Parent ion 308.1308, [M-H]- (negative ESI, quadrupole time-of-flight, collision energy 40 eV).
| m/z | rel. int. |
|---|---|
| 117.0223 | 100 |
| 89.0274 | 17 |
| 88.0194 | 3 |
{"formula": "C16H20FNO4", "smiles": "COCC1(NC(=O)c2ccc(C(=O)O)cc2F)CCCCC1"}
